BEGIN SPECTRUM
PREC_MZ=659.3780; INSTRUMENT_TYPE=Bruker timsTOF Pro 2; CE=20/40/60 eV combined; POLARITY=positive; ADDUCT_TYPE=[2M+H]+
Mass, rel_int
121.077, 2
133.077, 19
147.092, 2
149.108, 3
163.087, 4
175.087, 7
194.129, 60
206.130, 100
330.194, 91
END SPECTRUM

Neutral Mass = 329.1852
Fragments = 330.194 C17H24N5O2+; 206.130 C11H16N3O+; 194.129 C10H16N3O+; 175.087 C10H11N2O+; 133.077 C8H9N2+
Formula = C17H23N5O2
Rdbe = 9
Smiles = Cc1cc[nH]c1C(=O)NCC1CCC(=O)N(C)C1c1cnn(C)c1
